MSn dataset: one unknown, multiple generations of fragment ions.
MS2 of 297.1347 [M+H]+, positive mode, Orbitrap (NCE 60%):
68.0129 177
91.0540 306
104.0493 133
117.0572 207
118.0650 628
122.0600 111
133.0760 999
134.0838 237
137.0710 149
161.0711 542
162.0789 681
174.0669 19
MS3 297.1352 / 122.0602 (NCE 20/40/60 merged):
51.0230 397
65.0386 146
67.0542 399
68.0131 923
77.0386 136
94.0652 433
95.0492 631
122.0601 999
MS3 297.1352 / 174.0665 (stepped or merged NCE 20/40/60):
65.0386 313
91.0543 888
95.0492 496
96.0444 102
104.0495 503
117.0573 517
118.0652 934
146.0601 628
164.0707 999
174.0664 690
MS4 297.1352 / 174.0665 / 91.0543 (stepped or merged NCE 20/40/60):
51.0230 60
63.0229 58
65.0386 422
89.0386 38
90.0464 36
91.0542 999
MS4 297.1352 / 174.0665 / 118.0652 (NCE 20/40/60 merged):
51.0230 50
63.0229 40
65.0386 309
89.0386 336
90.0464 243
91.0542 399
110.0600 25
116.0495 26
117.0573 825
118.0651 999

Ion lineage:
C16H17N4O2+, minus C9H9N3O gives C7H8NO+
C16H17N4O2+, minus C7H9NO gives C9H8N3O+, minus C2HN3O gives C7H7+
C16H17N4O2+, minus C7H9NO gives C9H8N3O+, minus CN2O gives C8H8N+
Empirical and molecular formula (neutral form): C16H16N4O2
Molecular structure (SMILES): c1(N)cc(O)c(C)cc1N=Nc1ccc2c(c1)CCC(=O)N2
